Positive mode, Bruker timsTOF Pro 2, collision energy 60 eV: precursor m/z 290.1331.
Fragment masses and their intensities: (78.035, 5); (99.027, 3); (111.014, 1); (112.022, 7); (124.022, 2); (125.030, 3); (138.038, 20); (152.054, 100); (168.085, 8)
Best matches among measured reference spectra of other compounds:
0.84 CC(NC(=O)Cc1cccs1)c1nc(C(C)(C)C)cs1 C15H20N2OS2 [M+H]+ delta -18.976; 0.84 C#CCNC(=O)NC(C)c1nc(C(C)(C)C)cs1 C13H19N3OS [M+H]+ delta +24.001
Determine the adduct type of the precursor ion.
[M+H]+
Candidate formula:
C15H19N3OS
Label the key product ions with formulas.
168.085 C9H14NS+; 152.054 C8H10NS+; 138.038 C7H8NS+; 112.022 C5H6NS+; 78.035 C5H4N+
Moieties:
amide, pyridine, thiazole
Candidate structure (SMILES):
CC(NC(=O)c1ccccn1)c1nc(C(C)(C)C)cs1
